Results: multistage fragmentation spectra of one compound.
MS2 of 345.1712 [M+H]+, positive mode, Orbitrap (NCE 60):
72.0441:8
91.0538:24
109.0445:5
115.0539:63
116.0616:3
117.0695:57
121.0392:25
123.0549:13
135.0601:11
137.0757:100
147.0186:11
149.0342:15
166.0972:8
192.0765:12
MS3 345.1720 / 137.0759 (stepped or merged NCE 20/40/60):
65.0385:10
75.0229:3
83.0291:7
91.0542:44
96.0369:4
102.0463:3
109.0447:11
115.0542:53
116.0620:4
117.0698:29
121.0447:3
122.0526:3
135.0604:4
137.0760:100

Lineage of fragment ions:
C18H22FN4O2+, minus C9H12N4O2 gives C9H10F+
formula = C18H21FN4O2
smiles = Cc1cc(F)ccc1C(C)NC(=O)Nc1ccc(C(=O)N(C)C)cn1
name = 6-({[(1R)-1-(4-fluoro-2-methylphenyl)ethyl]carbamoyl}amino)-N,N-dimethylpyridine-3-carboxamide
